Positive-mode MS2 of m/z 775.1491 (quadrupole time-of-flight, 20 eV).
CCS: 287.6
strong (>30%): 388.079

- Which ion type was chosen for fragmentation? [2M+H]+
- What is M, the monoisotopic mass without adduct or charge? 387.0711
- Molecular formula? C18H17N3O3S2
- DBE: 12
